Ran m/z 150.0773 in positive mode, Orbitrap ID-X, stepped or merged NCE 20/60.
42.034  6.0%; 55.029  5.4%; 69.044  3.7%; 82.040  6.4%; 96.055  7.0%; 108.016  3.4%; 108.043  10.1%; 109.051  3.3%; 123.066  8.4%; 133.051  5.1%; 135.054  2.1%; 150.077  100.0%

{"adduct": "[M+H]+", "formula": "C6H7N5", "class": "Imidazopyrimidines", "np_class": "Alkaloids; Histidine alkaloids; Imidazole alkaloids", "groups": "imidazole, pyrimidine", "name": "3-Methyladenine", "smiles": "Cn1cnc(=N)c2[nH]cnc21"}
